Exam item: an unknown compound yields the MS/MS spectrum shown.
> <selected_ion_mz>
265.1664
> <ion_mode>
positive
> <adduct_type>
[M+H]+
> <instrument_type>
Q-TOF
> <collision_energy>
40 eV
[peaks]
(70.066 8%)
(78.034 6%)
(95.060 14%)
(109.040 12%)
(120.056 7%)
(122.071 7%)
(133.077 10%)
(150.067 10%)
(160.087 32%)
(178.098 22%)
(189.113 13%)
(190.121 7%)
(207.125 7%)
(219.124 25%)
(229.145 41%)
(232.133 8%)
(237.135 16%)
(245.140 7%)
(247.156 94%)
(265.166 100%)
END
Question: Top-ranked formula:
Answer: C13H20N4O2
Question: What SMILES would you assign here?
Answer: Cc1cnc(N2CCC(O)C2)nc1N1CCC(O)C1
